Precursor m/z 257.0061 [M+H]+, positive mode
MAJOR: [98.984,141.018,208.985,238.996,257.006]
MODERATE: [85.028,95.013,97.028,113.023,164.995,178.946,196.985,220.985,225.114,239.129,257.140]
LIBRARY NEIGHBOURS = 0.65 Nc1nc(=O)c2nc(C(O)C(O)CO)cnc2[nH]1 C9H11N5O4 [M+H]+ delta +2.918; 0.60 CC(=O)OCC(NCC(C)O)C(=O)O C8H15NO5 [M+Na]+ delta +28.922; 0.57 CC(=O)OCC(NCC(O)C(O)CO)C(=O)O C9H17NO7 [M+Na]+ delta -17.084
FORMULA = C6H9O9P
FRAGMENTS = 238.996 C6H8O8P+; 220.985 C6H6O7P+; 208.985 C5H6O7P+; 196.985 C4H6O7P+; 141.018 C6H5O4+; 113.023 C5H5O3+; 98.984 H4O4P+; 95.013 C5H3O2+
RDBE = 3
SMILES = O=C1OC(C(O)CO)C(O)=C1OP(=O)(O)O
NAME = L-Ascorbic acid 2-phosphate
INSTRUMENT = Orbitrap ID-X
COLLISION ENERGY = NCE 15
